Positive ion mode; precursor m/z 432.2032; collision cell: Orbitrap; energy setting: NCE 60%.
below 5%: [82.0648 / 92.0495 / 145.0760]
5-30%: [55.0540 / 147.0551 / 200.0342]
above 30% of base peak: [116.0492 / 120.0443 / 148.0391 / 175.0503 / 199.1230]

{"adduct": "[M+H]+", "neutral_mass": "431.1957", "formula": "C24H25N5O3", "precursor_ion": "C24H26N5O3+", "smiles": "N#Cc1ccc(CN2CCC(NC(=O)CC3NC(=O)c4ccccc4NC3=O)CC2)cc1"}
